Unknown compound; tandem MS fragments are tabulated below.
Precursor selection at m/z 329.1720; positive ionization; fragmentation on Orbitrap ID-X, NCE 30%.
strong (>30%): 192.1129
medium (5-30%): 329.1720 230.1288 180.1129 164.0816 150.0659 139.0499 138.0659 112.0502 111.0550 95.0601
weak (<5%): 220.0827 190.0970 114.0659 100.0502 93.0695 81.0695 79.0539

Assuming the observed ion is [M+H]+, M is 329.1720 - 1.0073 = 328.1647 Da.
Within 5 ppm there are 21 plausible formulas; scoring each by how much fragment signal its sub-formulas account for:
C16H20N6O2 -0.2 ppm, 100%
C11H21ClN10 +2.5 ppm, 67%
C13H21FN6O3 -3.6 ppm, 95%
The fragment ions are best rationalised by C16H20N6O2 (delta -0.2 ppm, RDBE 10).
Explained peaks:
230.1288 C13H16N3O+, loss of C3H5N3O
192.1129 C10H14N3O+, loss of C6H7N3O
180.1129 C9H14N3O+, loss of C7H7N3O
164.0816 C8H10N3O+, loss of C8H11N3O
150.0659 C7H8N3O+, loss of C9H13N3O
138.0659 C6H8N3O+, loss of C10H13N3O
112.0502 C4H6N3O+, loss of C12H15N3O
95.0601 C5H7N2+, loss of C11H14N4O2
81.0695 C6H9+, loss of C10H12N6O2
Cleaved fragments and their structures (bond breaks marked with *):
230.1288 *C1C(C2CC2)CCN1C(=O)c1nccc(C)n1
192.1129 *CCC(C1CC1)C(*)c1n[nH]c(=O)n1C
180.1129 *CC(C1CC1)C(*)c1n[nH]c(=O)n1C
150.0659 *CN(*)C(=O)c1nccc(C)n1
The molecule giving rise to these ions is Cc1ccnc(C(=O)N2CCC(C3CC3)C2c2n[nH]c(=O)n2C)n1 (C16H20N6O2).
